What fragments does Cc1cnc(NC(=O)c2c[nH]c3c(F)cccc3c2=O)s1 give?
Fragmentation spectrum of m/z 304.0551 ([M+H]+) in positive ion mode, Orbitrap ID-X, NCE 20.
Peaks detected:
ions = {
    304.055: (859, "C14H11FN3O2S+"),
    208.040: 211,
    115.032: (1000, "C4H7N2S+"),
    62.018: 73
}
